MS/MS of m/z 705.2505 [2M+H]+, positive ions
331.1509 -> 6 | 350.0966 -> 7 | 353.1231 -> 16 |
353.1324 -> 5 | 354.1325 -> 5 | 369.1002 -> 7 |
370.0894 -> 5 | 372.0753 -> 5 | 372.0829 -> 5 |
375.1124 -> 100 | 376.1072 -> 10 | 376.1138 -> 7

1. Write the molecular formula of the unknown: C15H20N4O4S
2. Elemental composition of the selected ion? C30H41N8O8S2+
3. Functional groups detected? methoxy, aniline nitrogen, sulfonamide, benzene ring
4. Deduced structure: c1cc(S(N)(=O)=O)cc2c1CCCN2Cc1nc(C(C)OC)no1
5. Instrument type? Bruker timsTOF Pro 2
6. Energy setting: 20 eV
7. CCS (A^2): 244.8
